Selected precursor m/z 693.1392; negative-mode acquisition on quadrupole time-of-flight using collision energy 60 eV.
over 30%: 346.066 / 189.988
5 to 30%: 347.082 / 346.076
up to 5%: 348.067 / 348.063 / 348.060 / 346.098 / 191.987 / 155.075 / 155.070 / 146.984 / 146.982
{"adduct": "[2M-H]-", "formula": "C15H16ClF2NO4", "fragments": "346.066 C15H15ClF2NO4-; 189.988 C7H3ClF2NO-; 146.982 C6H2ClF2-", "smiles": "Clc1c(F)ccc(C(=O)NCC(C(=O)O)C2CCOCC2)c1F"}
